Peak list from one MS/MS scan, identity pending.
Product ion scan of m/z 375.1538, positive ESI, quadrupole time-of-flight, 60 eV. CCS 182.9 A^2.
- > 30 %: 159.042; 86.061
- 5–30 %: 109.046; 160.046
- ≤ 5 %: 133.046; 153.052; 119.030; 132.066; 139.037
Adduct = [M+H]+
Fragments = 159.042 C8H6F3+, 86.061 C4H8NO+
Formula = C17H21F3N2O4
Smiles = CC(C)C(NC(=O)N1CCOC(C(=O)O)C1)c1ccc(C(F)(F)F)cc1
